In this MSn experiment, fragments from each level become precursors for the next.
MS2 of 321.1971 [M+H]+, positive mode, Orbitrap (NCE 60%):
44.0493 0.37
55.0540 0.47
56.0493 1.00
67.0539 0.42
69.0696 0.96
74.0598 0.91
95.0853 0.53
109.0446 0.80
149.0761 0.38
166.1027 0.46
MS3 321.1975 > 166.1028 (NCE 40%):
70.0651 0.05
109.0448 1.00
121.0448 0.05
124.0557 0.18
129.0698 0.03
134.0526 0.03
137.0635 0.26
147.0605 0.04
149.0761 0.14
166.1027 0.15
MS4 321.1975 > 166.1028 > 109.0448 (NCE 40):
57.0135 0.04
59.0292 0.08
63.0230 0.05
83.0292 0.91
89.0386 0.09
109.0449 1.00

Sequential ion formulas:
C18H26FN2O2+ -(C8H13NO2)-> C10H13FN+ -(C3H7N)-> C7H6F+
formula: C18H25FN2O2
smiles: C1CC(NC(=O)NCC2(c3ccc(F)cc3)CC2)CC(C)(C)O1
